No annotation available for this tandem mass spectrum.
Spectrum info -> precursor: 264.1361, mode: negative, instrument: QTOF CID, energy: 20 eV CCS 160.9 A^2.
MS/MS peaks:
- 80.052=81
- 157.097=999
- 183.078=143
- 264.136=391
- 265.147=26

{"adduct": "[M-H]-", "formula": "C13H19N3O3", "smiles": "COCC1(C(N)=O)CCCN1C(=O)c1cc[nH]c1C", "name": "2-(methoxymethyl)-1-(2-methyl-1H-pyrrole-3-carbonyl)pyrrolidine-2-carboxamide"}
